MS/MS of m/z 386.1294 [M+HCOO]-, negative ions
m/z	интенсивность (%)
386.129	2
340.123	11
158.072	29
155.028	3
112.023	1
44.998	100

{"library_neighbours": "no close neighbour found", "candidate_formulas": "C11H18F3N5O4 (+0.3 ppm), C17H19N5OS (+0.5 ppm), C9H20F5N5OS (+1.0 ppm), C12H22F2N3O4P (-1.2 ppm); 26 CHNOPSFCl formulas within 5 ppm", "formula": "C17H19N5OS", "precursor_ion": "C18H20N5O3S-", "groups": "urea; pyridine; thiophene; pyrazole", "smiles": "Cc1cc(-c2cccnc2)nn1CCNC(=O)NCc1cccs1", "instrument": "Orbitrap ID-X, MSn scans merged into one pseudo-MS2", "collision_energy": "merged NCE 15/20/40/60"}
